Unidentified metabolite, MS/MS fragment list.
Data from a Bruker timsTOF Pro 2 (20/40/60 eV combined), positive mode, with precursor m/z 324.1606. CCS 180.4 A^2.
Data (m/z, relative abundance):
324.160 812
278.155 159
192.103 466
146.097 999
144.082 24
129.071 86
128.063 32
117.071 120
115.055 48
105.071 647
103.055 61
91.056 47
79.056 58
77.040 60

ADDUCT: [M+H]+
FORMULA: C20H21NO3
SMILES: Cc1cccc(CC(=O)N2CCC(C(=O)O)(c3ccccc3)C2)c1
